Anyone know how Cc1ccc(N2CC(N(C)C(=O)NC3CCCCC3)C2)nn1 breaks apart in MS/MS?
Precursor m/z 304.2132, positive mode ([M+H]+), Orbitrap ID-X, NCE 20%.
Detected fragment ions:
[
m/z:148.0869, i:28, label:C8H10N3+
m/z:179.1292, i:86, label:C9H15N4+
m/z:222.1352, i:12, label:C10H16N5O+
m/z:304.2136, i:100, label:C16H26N5O+
]
